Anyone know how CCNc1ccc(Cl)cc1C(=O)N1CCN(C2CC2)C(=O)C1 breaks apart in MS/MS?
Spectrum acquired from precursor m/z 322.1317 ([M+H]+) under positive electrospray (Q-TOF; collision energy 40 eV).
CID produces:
140.027:5[C7H7ClN+] 147.069:2 164.027:100[C9H7ClN+] 182.038:14[C9H9ClNO+]
Ion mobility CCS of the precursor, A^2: 175.5
